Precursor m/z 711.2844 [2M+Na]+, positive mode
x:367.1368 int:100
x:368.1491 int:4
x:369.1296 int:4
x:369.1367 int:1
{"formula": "C18H21FN4S", "precursor_ion": "C36H42F2N8NaS2+", "fragments": "367.1368 C18H21FN4NaS+", "instrument": "Bruker timsTOF Pro 2", "collision_energy": "20/40/60 eV combined", "ccs": "261.0"}
